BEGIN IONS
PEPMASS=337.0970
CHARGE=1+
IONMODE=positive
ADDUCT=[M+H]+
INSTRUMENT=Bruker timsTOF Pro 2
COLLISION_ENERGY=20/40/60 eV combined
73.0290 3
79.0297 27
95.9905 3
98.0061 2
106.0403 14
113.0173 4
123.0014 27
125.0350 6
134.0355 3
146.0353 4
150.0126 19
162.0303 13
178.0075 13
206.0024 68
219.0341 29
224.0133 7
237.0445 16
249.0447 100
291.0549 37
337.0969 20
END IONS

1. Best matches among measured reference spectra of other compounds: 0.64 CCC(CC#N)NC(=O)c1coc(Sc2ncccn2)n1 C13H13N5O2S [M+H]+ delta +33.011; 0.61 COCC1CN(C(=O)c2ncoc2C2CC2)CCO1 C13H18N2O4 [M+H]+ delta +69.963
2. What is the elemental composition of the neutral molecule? C14H16N4O4S
3. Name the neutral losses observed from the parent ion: C2H6O (ethanol) to 291.0549
4. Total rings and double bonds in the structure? 9
5. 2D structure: CCOC(=O)CCN(C)C(=O)c1coc(Sc2ncccn2)n1
6. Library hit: ethyl 3-{N-methyl-1-[2-(pyrimidin-2-ylsulfanyl)-1,3-oxazol-4-yl]formamido}propanoate
